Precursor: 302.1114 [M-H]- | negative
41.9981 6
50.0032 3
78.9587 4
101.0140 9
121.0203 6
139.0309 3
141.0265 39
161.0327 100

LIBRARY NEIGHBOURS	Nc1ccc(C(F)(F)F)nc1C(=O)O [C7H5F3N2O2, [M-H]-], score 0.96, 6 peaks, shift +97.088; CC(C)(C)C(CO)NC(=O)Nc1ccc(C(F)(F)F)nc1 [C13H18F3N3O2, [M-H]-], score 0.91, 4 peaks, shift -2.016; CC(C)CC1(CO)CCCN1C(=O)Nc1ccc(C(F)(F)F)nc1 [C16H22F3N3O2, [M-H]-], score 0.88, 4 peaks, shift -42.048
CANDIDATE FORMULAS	C13H16F3N3O2 (-2.6 ppm), C10H17N5O6 (+2.6 ppm), C19H14FN3 (+5.0 ppm); 17 CHNOPSFCl formulas within 5 ppm
FORMULA	C13H16F3N3O2
FRAGMENTS	161.0327 C6H4F3N2-, 141.0265 C6H3F2N2-, 101.0140 C6HN2-
DIAGNOSTIC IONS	41.9981 = cyanate
SMILES	O=C(Nc1ccc(C(F)(F)F)nc1)NC1(CO)CCCC1
INSTRUMENT	Orbitrap ID-X
COLLISION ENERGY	NCE 60%
